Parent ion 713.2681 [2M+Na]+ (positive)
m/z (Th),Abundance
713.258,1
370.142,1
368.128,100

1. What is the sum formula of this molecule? C19H20FNO4
2. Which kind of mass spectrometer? Bruker timsTOF Pro 2
3. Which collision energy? 20 eV
4. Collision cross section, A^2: 251.8
